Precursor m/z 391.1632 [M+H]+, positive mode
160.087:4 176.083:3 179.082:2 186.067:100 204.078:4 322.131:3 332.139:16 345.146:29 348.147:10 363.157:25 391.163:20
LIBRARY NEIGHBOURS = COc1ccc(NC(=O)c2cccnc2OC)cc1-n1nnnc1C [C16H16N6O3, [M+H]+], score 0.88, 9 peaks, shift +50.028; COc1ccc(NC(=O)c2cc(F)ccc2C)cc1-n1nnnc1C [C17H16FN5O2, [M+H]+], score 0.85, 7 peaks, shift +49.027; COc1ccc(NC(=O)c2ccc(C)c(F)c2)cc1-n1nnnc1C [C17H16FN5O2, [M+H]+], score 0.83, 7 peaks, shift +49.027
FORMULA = C19H18N8O2
PRECURSOR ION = C19H19N8O2+
FRAGMENTS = 186.067 C10H8N3O+; 160.087 C9H10N3+
SMILES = c1(C)cc(-n2cncn2)ccc1C(=O)Nc1ccc(OC)c(-n2nnnc2C)c1
INSTRUMENT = Bruker timsTOF Pro 2
COLLISION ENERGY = 20 eV
CCS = 191.1
